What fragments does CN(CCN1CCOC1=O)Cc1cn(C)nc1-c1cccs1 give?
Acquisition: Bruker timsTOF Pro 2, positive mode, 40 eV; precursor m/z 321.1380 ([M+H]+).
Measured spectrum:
minor [below 5%]: 110.006 117.058 121.011 144.069 148.022 [C8H6NS+] 149.030 160.022 [C9H6NS+] 162.025 [C8H6N2S+]
intermediate [5-30%]: 133.077 [C8H9N2+] 136.022 150.037
dominant [above 30% of base peak]: 177.049 [C9H9N2S+]
